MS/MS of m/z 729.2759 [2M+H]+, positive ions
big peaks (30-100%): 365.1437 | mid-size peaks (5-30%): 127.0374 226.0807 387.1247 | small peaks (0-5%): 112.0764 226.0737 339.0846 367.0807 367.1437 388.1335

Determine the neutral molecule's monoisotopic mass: 364.1347. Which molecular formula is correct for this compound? C17H18F2N4O3. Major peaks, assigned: 112.0764 C6H10NO+. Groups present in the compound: amide; lactam; benzene ring; aryl fluoride. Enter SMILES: CCC1(c2nc(CC(=O)NCc3ccc(F)c(F)c3)no2)CCNC1=O. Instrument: Bruker timsTOF Pro 2. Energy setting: 40 eV. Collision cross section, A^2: 244.1.
